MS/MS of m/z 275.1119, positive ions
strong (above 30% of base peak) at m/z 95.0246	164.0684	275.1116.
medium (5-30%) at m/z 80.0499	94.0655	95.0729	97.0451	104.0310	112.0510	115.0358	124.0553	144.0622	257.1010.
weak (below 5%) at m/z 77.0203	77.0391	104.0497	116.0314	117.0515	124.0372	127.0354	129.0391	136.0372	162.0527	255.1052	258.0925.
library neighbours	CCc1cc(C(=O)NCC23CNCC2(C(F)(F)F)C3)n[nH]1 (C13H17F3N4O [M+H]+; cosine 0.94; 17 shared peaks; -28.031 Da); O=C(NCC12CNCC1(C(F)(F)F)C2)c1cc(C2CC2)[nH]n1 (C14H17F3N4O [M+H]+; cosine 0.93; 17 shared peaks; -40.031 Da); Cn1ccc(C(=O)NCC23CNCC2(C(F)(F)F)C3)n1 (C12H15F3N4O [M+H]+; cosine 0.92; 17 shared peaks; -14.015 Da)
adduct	[M+H]+
candidate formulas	C7H19ClN4O5 (+0.8 ppm), C11H13F3N4O (+1.7 ppm), C10H18ClF3N2O (-4.9 ppm), C7H20FN4O2PS (+6.4 ppm); 27 CHNOPSFCl formulas within 10 ppm
formula	C11H13F3N4O
fragments	257.1010 C11H12F3N4+; 164.0684 C7H9F3N+; 144.0622 C7H8F2N+; 124.0553 C7H7FN+; 112.0510 C4H6N3O+; 95.0246 C4H3N2O+; 94.0655 C6H8N+; 80.0499 C5H6N+
neutral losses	H2O (water) to 257.1010
rdbe	6
smiles	O=C(NCC12CNCC1(C(F)(F)F)C2)c1ccn[nH]1
instrument	Bruker timsTOF Pro 2
collision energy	stepped 20/40/60 eV
ccs	154.0
